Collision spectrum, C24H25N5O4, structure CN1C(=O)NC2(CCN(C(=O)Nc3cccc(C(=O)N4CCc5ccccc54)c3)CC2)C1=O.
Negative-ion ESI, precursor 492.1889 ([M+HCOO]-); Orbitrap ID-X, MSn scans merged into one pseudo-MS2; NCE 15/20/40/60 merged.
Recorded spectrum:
strong, > 30 %: 41.9984 [CNO-] 182.0934 [C8H12N3O2-]. medium, 5–30 %: 138.0436 [C6H6N2O2-] 446.1832 [C24H24N5O4-]. weak, ≤ 5 %: 113.0358 [C4H5N2O2-] 139.0879 [C7H11N2O-].
